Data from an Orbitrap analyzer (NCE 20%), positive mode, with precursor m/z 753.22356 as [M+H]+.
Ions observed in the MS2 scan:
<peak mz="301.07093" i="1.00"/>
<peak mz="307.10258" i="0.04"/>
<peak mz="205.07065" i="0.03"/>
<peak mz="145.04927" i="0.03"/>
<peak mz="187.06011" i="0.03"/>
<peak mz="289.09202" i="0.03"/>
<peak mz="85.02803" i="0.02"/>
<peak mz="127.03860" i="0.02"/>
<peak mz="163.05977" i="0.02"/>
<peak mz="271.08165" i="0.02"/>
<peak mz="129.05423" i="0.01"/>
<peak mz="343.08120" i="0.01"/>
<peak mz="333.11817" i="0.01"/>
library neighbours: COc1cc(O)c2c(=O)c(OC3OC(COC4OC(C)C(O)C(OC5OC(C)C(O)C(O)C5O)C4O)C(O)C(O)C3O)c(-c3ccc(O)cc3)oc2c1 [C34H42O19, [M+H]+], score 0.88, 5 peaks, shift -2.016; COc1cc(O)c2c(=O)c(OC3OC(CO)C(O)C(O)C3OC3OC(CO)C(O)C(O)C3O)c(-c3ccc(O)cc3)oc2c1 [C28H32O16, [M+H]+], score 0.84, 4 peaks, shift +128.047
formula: C34H40O19
fragments: 307.10258 C12H19O9+; 301.07093 C16H13O6+; 205.07065 C8H13O6+
class: Phenylpropanoids and polyketides > Flavonoids > Flavonoid glycosides
smiles: c1(O)ccc(-c2oc3cc(OC)cc(O)c3c(=O)c2OC2OC(COC(=O)CC(C)(O)CC(=O)O)C(OC3OC(C)C(O)C(O)C3O)C(O)C2O)cc1
